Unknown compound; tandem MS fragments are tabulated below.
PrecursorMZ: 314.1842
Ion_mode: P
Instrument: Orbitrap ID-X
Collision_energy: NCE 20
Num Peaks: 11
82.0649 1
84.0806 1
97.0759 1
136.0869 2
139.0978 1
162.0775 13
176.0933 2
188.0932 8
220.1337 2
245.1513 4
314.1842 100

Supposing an [M+H]+ ion, M works out to 314.1842 - 1.0073 = 313.1769 Da.
For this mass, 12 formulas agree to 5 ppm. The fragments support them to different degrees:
C16H22F3N3 +1.1 ppm, 27%
C11H20FN9O -1.8 ppm, 71%
C14H19N9 +1.9 ppm, 94%
C13H23F4N3O -2.6 ppm, 44%
C13H24ClN7 -4.0 ppm, 18%
Best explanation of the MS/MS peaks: C14H19N9 (+1.9 ppm, RDBE 10).
Interpreting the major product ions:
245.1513 C12H17N6+, loss of C2H3N3
188.0932 C9H10N5+, loss of C5H10N4
162.0775 C7H8N5+, loss of C7H12N4
Hence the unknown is Cc1nnc2ccc(N3CC(N(C)CCn4ccnn4)C3)nn12, corresponding to C14H19N9.
